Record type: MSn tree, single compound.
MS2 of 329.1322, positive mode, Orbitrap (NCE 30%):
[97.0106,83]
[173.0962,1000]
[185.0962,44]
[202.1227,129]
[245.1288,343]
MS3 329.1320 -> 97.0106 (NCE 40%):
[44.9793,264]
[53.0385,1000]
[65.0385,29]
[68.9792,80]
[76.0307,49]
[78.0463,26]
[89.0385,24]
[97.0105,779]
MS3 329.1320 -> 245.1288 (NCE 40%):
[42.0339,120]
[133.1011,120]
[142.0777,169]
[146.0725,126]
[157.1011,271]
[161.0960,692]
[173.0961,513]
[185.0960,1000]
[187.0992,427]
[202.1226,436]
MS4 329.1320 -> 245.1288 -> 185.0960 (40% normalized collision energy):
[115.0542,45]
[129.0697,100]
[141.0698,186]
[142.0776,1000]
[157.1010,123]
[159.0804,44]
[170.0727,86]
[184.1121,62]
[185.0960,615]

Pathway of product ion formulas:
C18H21N2O2S+ -(C13H16N2O2)-> C5H5S+
C18H21N2O2S+ -(C4H4S)-> C14H17N2O2+ -(CH4N2O)-> C13H13O+
State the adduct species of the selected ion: [M+H]+. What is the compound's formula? C18H20N2O2S. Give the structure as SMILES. Cc1cc2c(cc1C)C1CC(C)(O2)N(Cc2cccs2)C(=O)N1.
